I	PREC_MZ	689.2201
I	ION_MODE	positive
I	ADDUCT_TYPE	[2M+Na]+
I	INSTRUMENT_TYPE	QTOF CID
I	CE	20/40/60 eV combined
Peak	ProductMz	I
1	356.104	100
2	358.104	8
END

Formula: C16H19N3O3S
Fragments: 356.104 C16H19N3NaO3S+
